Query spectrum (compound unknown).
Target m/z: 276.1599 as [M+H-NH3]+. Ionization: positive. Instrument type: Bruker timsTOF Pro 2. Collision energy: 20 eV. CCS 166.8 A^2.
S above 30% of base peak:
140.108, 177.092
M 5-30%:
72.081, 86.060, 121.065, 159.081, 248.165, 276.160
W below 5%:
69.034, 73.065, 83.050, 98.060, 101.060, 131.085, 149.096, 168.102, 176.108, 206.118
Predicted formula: C16H24N2O3. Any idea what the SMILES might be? O=C(N)C(C)(C)CNC(=O)CCCOc1ccc(C)cc1.
